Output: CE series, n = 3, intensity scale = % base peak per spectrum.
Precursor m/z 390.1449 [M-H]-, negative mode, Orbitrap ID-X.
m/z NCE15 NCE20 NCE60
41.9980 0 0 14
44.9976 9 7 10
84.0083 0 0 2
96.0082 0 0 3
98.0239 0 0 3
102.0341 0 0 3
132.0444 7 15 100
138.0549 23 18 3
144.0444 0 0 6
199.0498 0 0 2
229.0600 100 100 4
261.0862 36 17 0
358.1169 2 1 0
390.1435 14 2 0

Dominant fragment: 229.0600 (C12H9N2O3-) at low energy, 132.0444 (C8H6NO-) at high energy.
1. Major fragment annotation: 261.0862 C13H13N2O4-; 229.0600 C12H9N2O3-; 132.0444 C8H6NO-; 41.9980 CNO-
2. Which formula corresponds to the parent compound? C22H21N3O4
3. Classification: Organic acids and derivatives > Carboxylic acids and derivatives
4. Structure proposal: COC(=O)C(Cc1c[nH]c2ccccc12)NC(=O)CN1Cc2ccccc2C1=O
